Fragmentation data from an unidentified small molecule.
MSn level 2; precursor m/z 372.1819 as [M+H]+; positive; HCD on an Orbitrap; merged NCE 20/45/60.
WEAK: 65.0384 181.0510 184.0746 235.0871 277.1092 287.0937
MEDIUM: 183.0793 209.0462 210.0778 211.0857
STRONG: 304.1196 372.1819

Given [M+H]+, one obtains M = 372.1819 - 1.0073 = 371.1746 Da.
Even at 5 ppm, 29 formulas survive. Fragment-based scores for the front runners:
C22H21N5O 0.0 ppm, 100%
C18H26FNO6 +0.6 ppm, 94%
C16H26ClF4N3 -1.4 ppm, 100%
C14H31ClN3O4P +1.5 ppm, 95%
Candidate C22H21N5O preferred (0.0 ppm, RDBE 15); candidates such as C16H26ClF4N3 achieve the same coverage only with more heteroatom kinds.
The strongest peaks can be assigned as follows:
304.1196 C17H14N5O+, loss of C5H8
287.0937 C17H11N4O+, loss of C5H11N
277.1092 C16H13N4O+, loss of C6H9N
210.0778 C11H8N5+, loss of C11H14O
209.0462 C11H5N4O+, loss of C11H17N
65.0384 C5H5+, loss of C17H17N5O
Candidate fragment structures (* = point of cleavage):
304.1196 *n1nc(-c2ccc(Oc3ccccc3)cc2)c2c(N)ncnc21
287.0937 *c1ncnc2c1c(-c1ccc(Oc3ccccc3)cc1)nn2*
277.1092 *Oc1ccc(-c2nn(C3CCCC3)c3ncnc(*)c23)cc1
210.0778 *c1ccc(-c2nn(*)c3ncnc(N)c23)cc1
Our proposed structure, Nc1ncnc2c1c(-c1ccc(Oc3ccccc3)cc1)nn2C1CCCC1, matches the formula C22H21N5O.
